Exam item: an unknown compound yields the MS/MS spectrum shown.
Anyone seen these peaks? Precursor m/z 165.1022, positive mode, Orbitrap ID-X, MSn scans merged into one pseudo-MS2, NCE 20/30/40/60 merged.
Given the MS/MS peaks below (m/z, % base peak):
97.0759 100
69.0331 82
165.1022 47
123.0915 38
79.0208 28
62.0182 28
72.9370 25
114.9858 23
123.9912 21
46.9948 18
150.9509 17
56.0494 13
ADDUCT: [M+H-H2O]+
FORMULA: C9H14N2O2
SMILES: Cc1cc(C)n(C(C)CC(=O)O)n1
